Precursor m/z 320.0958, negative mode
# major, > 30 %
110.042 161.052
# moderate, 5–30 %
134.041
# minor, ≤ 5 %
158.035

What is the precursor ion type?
[M-H]-
What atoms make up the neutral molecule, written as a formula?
C17H12FN5O
Structure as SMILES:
c1(F)ccc(-n2ccc(C(=O)Nc3ccc4nccn4c3)n2)cc1
MS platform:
Bruker timsTOF Pro 2
CE:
40 eV
Collision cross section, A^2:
180.5
